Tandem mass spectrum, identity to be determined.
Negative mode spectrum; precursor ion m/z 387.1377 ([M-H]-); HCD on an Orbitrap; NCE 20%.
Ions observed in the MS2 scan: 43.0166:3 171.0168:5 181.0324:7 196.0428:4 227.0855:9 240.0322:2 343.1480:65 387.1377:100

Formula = C20H24N2O4S
Smiles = CN(C)C(CNS(=O)(=O)c1cc(C(=O)O)cc2c1CCC2)c1ccccc1
